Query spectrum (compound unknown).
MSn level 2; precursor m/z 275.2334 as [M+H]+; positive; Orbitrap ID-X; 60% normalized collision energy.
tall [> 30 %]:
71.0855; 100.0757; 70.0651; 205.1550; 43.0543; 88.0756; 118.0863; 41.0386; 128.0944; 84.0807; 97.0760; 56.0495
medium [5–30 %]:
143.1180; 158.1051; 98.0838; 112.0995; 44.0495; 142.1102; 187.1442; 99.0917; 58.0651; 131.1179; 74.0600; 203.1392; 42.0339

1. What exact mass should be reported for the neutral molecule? 274.2256
2. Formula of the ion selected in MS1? C14H31N2O3+
3. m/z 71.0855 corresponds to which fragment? C5H11+
4. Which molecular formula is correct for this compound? C14H30N2O3
5. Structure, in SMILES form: CCC(C)(C)OCC(O)CN1CCN(CCO)CC1
